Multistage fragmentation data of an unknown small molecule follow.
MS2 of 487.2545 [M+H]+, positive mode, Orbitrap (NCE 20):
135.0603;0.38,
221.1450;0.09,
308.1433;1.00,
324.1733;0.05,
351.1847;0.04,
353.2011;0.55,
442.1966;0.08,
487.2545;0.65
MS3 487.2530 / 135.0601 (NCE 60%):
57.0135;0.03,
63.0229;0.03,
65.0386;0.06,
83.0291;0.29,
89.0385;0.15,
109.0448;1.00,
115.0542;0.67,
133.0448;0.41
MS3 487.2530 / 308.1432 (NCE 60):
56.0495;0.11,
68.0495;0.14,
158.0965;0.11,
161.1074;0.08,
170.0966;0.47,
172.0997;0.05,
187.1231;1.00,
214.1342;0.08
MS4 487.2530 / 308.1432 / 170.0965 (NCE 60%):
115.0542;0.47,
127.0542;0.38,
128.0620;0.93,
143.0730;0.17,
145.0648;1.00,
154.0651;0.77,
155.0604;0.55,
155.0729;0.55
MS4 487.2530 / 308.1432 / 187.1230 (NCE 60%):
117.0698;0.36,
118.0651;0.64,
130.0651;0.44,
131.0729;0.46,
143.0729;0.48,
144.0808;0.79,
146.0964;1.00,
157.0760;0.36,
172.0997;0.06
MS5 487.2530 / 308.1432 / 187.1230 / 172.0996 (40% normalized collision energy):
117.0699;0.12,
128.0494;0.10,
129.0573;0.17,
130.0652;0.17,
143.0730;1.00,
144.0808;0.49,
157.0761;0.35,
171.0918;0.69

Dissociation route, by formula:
C26H36FN4O2S+, minus C17H28N4O2S gives C9H8F+
FORMULA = C26H35FN4O2S
SMILES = CN(C)C1CN(C2CCc3cccc(F)c32)CC1c1ccc(N2CCN(S(C)(=O)=O)CC2)cc1
